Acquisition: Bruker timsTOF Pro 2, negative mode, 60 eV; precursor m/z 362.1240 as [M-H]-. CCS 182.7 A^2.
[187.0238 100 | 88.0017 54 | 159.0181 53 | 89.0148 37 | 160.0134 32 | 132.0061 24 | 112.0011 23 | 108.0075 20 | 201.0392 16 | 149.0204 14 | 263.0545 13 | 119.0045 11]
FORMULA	C17H16F3N5O
FRAGMENTS	201.0392 C7H4F3N4-; 187.0238 C6H2F3N4-
GROUPS	benzene ring; trifluoromethyl
SMILES	c1ccc(OCC)cc1C1CC1Nc1ccc2nnc(C(F)(F)F)n2n1
